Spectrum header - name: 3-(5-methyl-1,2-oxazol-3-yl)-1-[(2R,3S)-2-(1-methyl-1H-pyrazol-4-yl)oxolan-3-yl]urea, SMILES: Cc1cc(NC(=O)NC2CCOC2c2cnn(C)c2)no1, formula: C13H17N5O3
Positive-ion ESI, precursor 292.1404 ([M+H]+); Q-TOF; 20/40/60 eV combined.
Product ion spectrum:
Product m/z | 95.060 | 125.035 | 138.103 | 150.103 | 151.087 | 168.114 | 194.093 | 210.088
rel_int | 32.1 | 46.4 | 31.9 | 46.1 | 20.9 | 100.0 | 22.9 | 44.2
label | C5H7N2+ | C5H5N2O2+ | C7H12N3+ | C8H12N3+ | C8H11N2O+ | C8H14N3O+ | C9H12N3O2+ | C9H12N3O3+
